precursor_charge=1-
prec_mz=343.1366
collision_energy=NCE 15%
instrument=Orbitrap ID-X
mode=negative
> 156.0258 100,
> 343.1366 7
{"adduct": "[M-H]-", "formula": "C18H18F2N4O", "smiles": "Fc1cc(F)cc(C(=O)NCCc2nc3cccnc3n2CCC)c1", "name": "3,5-DIFLUORO-N-(2-{3-PROPYL-3H-IMIDAZO[4,5-B]PYRIDIN-2-YL}ETHYL)BENZAMIDE"}
